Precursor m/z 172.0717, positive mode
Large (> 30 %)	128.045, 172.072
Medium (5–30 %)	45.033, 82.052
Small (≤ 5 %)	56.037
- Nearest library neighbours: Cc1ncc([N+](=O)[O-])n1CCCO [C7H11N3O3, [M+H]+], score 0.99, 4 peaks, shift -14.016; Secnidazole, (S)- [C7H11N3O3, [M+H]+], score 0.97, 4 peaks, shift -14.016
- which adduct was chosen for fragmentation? [M+H]+
- What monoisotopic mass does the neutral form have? 171.0644
- Anyone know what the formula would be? C6H9N3O3
- Identify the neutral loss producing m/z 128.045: C2H4O
- Index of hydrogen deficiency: 4
- Likely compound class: Imidazoles
- What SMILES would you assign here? Cc1ncc([N+](=O)[O-])n1CCO
- Structure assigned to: metronidazole
- Instrument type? Orbitrap ID-X
- Which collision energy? 20% (normalized)
